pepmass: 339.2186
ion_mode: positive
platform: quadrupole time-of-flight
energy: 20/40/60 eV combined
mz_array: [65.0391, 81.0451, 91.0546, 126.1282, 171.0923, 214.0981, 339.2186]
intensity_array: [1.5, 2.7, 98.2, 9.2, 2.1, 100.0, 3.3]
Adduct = [M+H]+
Formula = C20H26N4O
Smiles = O=C(NCc1nccn1Cc1ccccc1)N(C1CCCC1)C1CC1
